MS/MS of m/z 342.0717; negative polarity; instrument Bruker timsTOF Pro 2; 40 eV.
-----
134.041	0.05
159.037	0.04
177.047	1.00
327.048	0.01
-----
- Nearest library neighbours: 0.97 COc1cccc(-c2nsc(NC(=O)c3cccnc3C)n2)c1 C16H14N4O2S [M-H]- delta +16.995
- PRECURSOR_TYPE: [M-H]-
- Formulas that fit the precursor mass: C9H15F6N3O2S (+0.2 ppm), C17H14FN3O2S (-0.3 ppm), C13H20ClF2NO3S (-9.0 ppm); 92 CHNOPSFCl formulas within 10 ppm
- Provide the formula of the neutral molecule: C17H14FN3O2S
- Sum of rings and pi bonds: 12
- Canonical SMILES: c1(F)ccc(C(=O)Nc2nc(-c3cccc(OC)c3)ns2)c(C)c1
